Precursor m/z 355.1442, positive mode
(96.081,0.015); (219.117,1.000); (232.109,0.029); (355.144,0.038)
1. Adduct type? [M+H]+
2. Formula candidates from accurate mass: C16H23F4O2P (-0.7 ppm), C15H22N4O4S (+2.1 ppm), C13H25ClFN4O2P (-5.2 ppm); 76 CHNOPSFCl formulas within 10 ppm
3. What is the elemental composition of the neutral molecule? C15H22N4O4S
4. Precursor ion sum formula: C15H23N4O4S+
5. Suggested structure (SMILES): CCN(C1CCN(Cc2nc(-c3ccco3)no2)CC1)S(C)(=O)=O
6. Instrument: Bruker timsTOF Pro 2
7. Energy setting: 20 eV
8. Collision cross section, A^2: 181.8
